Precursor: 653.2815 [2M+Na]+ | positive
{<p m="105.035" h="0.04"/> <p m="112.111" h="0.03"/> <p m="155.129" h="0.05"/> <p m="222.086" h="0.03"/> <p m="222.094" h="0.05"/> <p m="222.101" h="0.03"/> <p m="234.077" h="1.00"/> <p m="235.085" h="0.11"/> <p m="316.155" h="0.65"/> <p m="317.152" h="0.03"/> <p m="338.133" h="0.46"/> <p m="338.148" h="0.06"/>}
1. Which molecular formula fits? C18H21NO4
2. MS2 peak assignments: 338.133 C18H21NNaO4+, 234.077 C12H12NO4+, 155.129 C9H17NO+
3. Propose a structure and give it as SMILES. c1cc(=O)oc2cc(OCC(=O)N(C)C3CCCCC3)ccc12
4. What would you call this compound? N-cyclohexyl-N-methyl-2-[(2-oxo-2H-chromen-7-yl)oxy]acetamide
5. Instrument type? Bruker timsTOF Pro 2
6. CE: 60 eV
7. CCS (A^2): 245.8
